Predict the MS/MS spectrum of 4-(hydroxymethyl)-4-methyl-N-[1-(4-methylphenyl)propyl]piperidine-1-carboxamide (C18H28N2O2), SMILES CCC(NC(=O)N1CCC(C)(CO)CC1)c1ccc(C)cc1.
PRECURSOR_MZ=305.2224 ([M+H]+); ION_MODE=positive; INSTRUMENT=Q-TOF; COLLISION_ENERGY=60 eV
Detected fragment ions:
DOMINANT | 105.0701 [C8H9+]
INTERMEDIATE | 77.0387 [C6H5+] / 79.0542 [C6H7+] / 103.0545 [C8H7+]
